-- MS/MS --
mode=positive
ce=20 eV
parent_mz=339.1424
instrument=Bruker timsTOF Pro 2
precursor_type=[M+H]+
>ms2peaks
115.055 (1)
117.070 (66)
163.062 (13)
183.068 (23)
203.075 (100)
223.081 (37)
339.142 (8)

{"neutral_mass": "338.1354", "formula": "C16H17F3N4O", "smiles": "N(C)(C(=O)Nc1cn(C)nc1C(F)(F)F)C1CCc2ccccc21"}
